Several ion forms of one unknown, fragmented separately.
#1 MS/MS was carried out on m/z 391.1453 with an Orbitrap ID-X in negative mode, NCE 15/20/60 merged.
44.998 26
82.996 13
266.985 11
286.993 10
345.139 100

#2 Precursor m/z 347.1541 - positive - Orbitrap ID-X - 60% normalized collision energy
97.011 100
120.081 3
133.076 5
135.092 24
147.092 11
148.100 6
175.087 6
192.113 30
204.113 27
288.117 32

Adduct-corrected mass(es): 346.1471 from 391.1453 as [M+HCOO]-; 346.1468 from 347.1541 as [M+H]+.
FORMULA: C17H22N4O2S
FRAGMENTS: from the [M+HCOO]- precursor, 345.139 C17H21N4O2S-; 82.996 C4H3S-
SMILES: O=C(CN1CCc2[nH]cnc2C12CCOCC2)NCc1cccs1
